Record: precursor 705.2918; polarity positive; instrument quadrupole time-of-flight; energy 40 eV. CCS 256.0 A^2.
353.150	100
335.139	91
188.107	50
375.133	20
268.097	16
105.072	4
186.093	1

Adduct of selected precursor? [2M+H]+. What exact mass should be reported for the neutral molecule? 352.1423. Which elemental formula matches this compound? C20H20N2O4. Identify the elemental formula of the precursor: C40H41N4O8+. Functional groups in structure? carboxylic acid, amide, lactam, benzene ring. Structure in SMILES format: O=C(O)c1cccc(C(=O)NCc2cccc(CN3CCCC3=O)c2)c1.
